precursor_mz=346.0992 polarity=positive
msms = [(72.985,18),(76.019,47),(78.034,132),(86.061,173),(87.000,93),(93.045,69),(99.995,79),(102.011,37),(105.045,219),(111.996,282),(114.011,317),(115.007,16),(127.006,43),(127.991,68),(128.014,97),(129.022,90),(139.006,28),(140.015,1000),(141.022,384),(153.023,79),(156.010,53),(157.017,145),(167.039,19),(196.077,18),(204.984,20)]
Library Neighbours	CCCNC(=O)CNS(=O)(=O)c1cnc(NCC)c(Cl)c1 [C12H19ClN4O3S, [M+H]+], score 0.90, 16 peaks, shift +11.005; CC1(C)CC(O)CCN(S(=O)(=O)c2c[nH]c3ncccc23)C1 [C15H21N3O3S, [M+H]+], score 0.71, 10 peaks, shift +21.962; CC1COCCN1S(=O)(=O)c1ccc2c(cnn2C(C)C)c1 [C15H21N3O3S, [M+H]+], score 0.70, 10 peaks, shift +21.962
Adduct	[M+H]+
Formula	C14H20ClN3O3S
Precursor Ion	C14H21ClN3O3S+
Rdbe	6
Name	5-chloro-N-(2-cyclopropylethyl)-6-(morpholin-4-yl)pyridine-3-sulfonamide
Smiles	O=S(=O)(NCCC1CC1)c1cnc(N2CCOCC2)c(Cl)c1
Instrument	Bruker timsTOF Pro 2
Collision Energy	60 eV
Ccs	183.1
